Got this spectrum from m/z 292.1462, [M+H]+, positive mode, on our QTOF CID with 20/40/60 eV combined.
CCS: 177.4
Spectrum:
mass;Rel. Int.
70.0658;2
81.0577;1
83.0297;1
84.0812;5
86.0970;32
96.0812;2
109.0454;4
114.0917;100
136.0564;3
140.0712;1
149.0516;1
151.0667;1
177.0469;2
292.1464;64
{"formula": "C15H18FN3O2", "smiles": "c1(-c2ccc(C)c(F)c2)noc(C2CN(C)CC(C)O2)n1", "name": "2-[3-(3-fluoro-4-methylphenyl)-1,2,4-oxadiazol-5-yl]-4,6-dimethylmorpholine"}
